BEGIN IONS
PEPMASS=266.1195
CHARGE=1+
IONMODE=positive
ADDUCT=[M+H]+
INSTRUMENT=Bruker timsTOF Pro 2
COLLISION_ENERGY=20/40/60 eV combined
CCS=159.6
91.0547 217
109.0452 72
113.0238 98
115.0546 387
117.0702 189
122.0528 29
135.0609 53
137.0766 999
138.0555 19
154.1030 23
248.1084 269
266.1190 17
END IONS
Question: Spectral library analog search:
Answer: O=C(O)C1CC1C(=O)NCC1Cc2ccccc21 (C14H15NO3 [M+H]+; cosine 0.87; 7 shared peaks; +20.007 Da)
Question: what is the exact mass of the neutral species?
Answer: 265.1114
Question: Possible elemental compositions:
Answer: C7H16FN7OS (+0.4 ppm), C14H16FNO3 (+3.0 ppm), C11H21Cl2N3 (+3.7 ppm), C12H13F2N5 (-6.3 ppm), C8H17FN5O2P (+6.9 ppm); 17 CHNOPSFCl formulas within 10 ppm
Question: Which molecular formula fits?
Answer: C14H16FNO3
Question: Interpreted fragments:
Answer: 248.1084 C14H15FNO2+; 137.0766 C9H10F+; 115.0546 C9H7+
Question: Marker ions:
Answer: 109.0452 = fluorobenzyl; 91.0547 = benzyl/tropylium
Question: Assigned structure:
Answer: Cc1cc(F)ccc1CCNC(=O)C1CC1C(=O)O
